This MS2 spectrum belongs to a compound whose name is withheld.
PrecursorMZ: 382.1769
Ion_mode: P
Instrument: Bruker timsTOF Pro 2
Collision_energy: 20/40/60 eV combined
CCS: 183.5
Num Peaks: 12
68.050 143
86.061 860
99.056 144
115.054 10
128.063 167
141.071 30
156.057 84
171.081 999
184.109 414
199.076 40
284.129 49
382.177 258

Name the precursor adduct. [M+H]+. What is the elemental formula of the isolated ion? C21H24N3O4+. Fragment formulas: 184.109 C8H14N3O2+; 171.081 C12H11O+; 128.063 C10H8+; 99.056 C4H7N2O+; 86.061 C4H8NO+. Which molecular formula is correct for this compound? C21H23N3O4. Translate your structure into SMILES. CCc1nnc(C2CC(O)CN2C(=O)Cc2cccc3ccc(OC)cc23)o1.
